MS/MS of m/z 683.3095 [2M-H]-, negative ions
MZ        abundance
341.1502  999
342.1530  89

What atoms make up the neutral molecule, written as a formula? C19H22N2O4
What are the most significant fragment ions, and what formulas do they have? 341.1502 C19H21N2O4-
Which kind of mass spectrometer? Bruker timsTOF Pro 2
Collision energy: 20 eV
CCS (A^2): 253.4
